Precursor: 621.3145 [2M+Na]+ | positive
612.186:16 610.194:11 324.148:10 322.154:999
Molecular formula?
C17H21N3O2
Instrument:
Bruker timsTOF Pro 2
CE:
20/40/60 eV combined
Collision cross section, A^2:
236.6
